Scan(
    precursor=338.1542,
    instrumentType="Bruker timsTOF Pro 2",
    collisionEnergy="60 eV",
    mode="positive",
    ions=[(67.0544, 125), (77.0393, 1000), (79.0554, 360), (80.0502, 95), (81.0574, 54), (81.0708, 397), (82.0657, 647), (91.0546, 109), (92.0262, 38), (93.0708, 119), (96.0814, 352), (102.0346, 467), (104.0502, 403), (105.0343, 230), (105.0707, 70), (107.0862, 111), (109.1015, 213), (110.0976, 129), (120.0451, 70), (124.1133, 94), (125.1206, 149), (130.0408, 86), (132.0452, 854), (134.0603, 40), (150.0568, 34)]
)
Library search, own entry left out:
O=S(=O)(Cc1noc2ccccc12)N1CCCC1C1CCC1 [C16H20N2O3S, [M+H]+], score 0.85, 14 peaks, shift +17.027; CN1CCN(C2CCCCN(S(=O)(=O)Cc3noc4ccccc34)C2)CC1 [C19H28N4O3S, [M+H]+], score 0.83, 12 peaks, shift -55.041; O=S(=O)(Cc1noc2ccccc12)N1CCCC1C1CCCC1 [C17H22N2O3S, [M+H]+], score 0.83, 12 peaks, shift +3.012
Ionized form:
[M+H]+
Molecular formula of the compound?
C16H23N3O3S
Which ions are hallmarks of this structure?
77.0393 = phenyl
Putative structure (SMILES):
NC1(CNS(=O)(=O)Cc2noc3ccccc23)CCCCCC1
